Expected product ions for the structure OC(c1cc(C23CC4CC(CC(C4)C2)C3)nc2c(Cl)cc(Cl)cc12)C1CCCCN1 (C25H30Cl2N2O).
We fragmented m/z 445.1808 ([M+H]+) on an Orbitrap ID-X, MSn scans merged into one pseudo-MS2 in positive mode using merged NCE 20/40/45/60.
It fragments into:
Peak: 427.1704, Intensity: 1.000
Peak: 135.1166, Intensity: 0.963
Peak: 445.1812, Intensity: 0.826
Peak: 84.0803, Intensity: 0.758
Peak: 93.0697, Intensity: 0.242
Peak: 107.0853, Intensity: 0.193
Peak: 82.0649, Intensity: 0.172
Peak: 79.0541, Intensity: 0.144
Peak: 55.0541, Intensity: 0.081
Peak: 96.0805, Intensity: 0.080
Peak: 83.0727, Intensity: 0.077
Peak: 56.0492, Intensity: 0.073
